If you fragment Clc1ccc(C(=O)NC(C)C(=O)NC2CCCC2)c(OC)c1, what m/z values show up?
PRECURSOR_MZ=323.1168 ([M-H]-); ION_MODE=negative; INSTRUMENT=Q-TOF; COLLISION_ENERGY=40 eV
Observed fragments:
major [over 30%]: 181.0990 [C9H13N2O2-]
moderate [5 to 30%]: 112.0772 [C6H10NO-] 153.1023 [C8H13N2O-] 161.0513 166.0722 [C8H10N2O2-]
minor [up to 5%]: 144.0471 144.0576 161.0451
Collision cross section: 178.8
